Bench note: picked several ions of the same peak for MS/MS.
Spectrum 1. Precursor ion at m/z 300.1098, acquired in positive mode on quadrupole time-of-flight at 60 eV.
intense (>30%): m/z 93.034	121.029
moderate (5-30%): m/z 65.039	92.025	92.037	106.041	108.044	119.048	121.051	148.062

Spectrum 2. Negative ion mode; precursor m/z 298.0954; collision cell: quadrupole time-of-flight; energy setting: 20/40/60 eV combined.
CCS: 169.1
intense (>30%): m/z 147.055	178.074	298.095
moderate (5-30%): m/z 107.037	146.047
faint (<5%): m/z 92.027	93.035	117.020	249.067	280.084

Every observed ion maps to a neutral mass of 299.1025 from 300.1098 as [M+H]+, 299.1027 from 298.0954 as [M-H]-.
1. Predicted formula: C14H13N5O3
2. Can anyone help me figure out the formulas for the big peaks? from the [M+H]+ precursor, 148.062 C6H6N5+, 108.044 C6H6NO+, 106.041 C5H4N3+, 93.034 C6H5O+, 65.039 C5H5+
3. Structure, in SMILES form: COCc1ncc(-c2noc(-c3ccccc3O)n2)c(N)n1
